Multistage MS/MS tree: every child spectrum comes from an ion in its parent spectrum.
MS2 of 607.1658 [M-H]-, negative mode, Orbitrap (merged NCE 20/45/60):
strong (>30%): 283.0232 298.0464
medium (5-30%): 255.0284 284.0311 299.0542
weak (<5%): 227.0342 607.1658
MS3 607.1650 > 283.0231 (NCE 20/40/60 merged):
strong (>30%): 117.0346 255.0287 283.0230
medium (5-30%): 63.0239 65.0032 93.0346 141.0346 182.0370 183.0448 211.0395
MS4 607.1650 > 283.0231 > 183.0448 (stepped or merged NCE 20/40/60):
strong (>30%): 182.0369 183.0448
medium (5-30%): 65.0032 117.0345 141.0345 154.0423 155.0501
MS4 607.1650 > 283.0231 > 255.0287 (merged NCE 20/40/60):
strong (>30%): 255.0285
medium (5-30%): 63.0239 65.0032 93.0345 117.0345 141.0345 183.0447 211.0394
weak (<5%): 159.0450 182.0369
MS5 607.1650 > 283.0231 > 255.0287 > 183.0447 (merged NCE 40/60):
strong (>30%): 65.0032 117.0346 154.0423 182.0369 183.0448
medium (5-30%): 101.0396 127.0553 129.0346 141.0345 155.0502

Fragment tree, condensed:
C28H31O15- -(C13H24O9)-> C15H7O6- -(CO)-> C14H7O5-
- Best-fit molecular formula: C28H32O15
- Compound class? Phenylpropanoids and polyketides > Flavonoids > Flavonoid glycosides
- Natural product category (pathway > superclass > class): Shikimates and Phenylpropanoids; Flavonoids
- Best-matching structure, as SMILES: COc1ccc(-c2oc3cc(OC4OC(C)C(O)C(O)C4O)cc(O)c3c(=O)c2OC2OC(CO)C(O)C(O)C2O)cc1
